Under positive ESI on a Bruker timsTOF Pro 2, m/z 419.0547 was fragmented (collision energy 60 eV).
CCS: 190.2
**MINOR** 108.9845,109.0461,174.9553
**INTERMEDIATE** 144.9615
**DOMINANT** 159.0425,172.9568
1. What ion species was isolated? [M+H]+
2. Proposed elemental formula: C18H15Cl2F3N2O2
3. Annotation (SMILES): C(=O)(CNC(=O)c1ccc(Cl)cc1Cl)N(C)Cc1ccc(C(F)(F)F)cc1
